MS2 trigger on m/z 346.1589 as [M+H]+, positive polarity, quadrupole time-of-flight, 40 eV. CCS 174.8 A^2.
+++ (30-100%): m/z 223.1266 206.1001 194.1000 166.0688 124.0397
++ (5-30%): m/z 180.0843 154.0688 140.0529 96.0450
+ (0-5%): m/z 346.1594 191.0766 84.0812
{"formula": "C18H23N3O2S", "smiles": "Cc1cc(CC(=O)N2CCCC(c3nc4c(s3)CCCC4)C2)no1"}
